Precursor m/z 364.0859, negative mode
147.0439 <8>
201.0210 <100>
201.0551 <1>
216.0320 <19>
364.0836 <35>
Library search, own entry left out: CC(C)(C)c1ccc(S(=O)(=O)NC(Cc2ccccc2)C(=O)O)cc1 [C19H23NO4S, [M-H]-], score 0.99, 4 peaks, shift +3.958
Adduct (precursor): [M-H]-
What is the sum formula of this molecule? C17H19NO6S
From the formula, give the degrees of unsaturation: 9
What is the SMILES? COc1ccc(OC)cc1S(=O)(=O)NC(Cc1ccccc1)C(=O)O
What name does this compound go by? N-[(2,5-dimethoxyphenyl)sulfonyl]phenylalanine
MS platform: Orbitrap ID-X
Which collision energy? NCE 20%
